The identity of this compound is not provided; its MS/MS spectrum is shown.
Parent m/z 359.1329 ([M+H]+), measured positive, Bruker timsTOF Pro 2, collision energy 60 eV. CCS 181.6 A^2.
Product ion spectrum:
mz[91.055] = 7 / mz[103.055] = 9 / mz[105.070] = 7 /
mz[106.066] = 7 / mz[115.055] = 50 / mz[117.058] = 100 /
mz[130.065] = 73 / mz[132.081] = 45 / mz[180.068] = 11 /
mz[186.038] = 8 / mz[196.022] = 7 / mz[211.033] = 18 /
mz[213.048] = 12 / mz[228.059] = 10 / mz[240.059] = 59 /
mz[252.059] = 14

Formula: C21H18N4S
Structural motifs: aniline nitrogen, benzene ring, pyridine, pyrrolidine, thiophene, pyrimidine
Top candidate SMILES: c1ccc(-c2csc3ncnc(N4CCCC4c4cccnc4)c23)cc1
